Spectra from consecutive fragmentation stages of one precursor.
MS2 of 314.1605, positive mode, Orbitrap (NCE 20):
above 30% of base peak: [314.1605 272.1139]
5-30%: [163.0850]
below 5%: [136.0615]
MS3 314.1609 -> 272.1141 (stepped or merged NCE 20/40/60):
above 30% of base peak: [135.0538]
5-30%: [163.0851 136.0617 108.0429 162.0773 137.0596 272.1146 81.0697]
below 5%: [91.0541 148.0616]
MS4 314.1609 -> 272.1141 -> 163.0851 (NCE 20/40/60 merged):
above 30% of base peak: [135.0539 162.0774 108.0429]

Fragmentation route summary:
C16H20N5O2+ -(C3H6)-> C13H14N5O2+ -(C6H5O2)-> C7H9N5+
{"adduct": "[M+H]+", "formula": "C16H19N5O2", "smiles": "CC(C)Oc1ccc(OCCn2cnc3c(N)ncnc32)cc1"}
